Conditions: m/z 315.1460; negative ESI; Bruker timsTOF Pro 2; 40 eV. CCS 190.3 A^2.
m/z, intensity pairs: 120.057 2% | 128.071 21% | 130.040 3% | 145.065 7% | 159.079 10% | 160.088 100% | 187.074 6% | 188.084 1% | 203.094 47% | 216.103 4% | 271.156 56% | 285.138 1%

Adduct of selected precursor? [M-H]-. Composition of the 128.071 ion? C6H10NO2-. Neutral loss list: CO2 (carbon dioxide) to 271.156. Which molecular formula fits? C16H20N4O3. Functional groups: carboxylic acid, amide, pyrrolidine, pyrazole, pyrimidine. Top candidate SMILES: Cc1cc(C)n2nc(C)c(C(=O)N3CCC(C)(C(=O)O)C3)c2n1.
